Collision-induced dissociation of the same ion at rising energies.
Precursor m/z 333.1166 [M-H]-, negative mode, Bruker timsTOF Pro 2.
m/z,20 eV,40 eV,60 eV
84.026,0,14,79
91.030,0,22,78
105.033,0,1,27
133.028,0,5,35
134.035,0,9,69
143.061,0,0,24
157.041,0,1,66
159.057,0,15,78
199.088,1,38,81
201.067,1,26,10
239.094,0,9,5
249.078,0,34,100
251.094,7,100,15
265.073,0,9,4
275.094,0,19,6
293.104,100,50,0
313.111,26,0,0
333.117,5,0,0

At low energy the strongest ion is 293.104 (C16H13N4O2-), but at high energy 249.078 (C14H9N4O-) outgrows it.
{"fragments": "313.111 C16H14FN4O2-; 293.104 C16H13N4O2-; 275.094 C16H11N4O-; 251.094 C14H11N4O-; 249.078 C14H9N4O-; 201.067 C11H9N2O2-; 159.057 C9H7N2O-; 157.041 C9H5N2O-", "formula": "C16H16F2N4O2", "smiles": "O=C1CCCc2cc(NC(=O)c3ccnn3CC(F)F)ccc2N1"}
